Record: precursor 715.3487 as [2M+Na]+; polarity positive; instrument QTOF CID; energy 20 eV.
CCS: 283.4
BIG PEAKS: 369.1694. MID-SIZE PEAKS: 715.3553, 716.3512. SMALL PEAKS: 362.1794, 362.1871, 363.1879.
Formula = C21H22N4O
